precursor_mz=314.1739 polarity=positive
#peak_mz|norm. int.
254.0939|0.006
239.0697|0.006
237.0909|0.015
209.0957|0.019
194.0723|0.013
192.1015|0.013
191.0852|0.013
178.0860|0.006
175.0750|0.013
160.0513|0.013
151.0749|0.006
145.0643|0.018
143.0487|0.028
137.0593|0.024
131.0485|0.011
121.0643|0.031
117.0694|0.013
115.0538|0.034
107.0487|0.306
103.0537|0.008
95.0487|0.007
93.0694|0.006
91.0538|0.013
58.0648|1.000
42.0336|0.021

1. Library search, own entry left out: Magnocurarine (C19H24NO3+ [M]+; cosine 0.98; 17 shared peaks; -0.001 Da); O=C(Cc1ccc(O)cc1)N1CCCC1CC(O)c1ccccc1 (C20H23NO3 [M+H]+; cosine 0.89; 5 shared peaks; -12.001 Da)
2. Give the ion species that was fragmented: [M]+
3. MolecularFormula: C19H24NO3+
4. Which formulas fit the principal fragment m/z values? 115.0538 C9H7+; 107.0487 C7H7O+; 58.0648 C3H8N+
5. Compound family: Organoheterocyclic compounds / Isoquinolines and derivatives
6. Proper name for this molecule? Lotusine
7. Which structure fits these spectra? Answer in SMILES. COc1cc2c(cc1O)CC[N+](C)(C)C2Cc1ccc(O)cc1
8. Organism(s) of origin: Nelumbo nucifera, Magnolia officinalis
9. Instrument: Orbitrap ID-X
10. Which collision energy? NCE 60%
